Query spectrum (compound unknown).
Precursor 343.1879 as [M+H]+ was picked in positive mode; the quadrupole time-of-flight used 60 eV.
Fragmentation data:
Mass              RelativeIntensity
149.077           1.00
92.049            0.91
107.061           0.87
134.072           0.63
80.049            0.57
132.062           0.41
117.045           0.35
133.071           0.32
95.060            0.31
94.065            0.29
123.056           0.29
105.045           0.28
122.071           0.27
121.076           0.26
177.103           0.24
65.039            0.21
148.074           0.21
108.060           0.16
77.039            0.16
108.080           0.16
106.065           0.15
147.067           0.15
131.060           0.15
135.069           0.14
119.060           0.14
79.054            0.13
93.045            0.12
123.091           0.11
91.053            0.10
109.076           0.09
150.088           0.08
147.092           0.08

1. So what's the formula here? C17H22N6O2
2. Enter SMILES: CC1Cc2c(nn(C)c2C(=O)N2CCc3cnc(N)nc3C2)C(C)O1
